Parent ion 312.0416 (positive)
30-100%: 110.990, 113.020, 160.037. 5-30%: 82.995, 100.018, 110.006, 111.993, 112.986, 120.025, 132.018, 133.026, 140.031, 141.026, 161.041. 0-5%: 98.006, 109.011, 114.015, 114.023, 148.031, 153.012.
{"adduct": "[M+H]+", "formula": "C13H8F3N3OS", "precursor_ion": "C13H9F3N3OS+", "fragments": "160.037 C7H5F3N+, 153.012 C6H5N2OS+, 140.031 C7H4F2N+, 133.026 C6H4F3+, 120.025 C7H3FN+, 113.020 C6H3F2+, 82.995 C4H3S+", "groups": "aniline nitrogen; benzene ring; thiophene; aryl fluoride", "smiles": "Fc1cc(F)c(NCc2nnc(-c3cccs3)o2)cc1F", "instrument": "Bruker timsTOF Pro 2", "collision_energy": "60 eV", "ccs": "165.6"}
